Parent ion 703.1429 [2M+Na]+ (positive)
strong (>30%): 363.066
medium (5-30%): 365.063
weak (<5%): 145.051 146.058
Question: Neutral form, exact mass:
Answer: 340.0761
Question: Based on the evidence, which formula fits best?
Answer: C14H17ClN4O2S
Question: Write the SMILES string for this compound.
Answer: CCCc1ccc(Cl)c(S(=O)(=O)N2CCCn3ncnc32)c1
Question: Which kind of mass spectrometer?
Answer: Bruker timsTOF Pro 2
Question: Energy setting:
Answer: 40 eV
Question: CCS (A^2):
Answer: 260.8
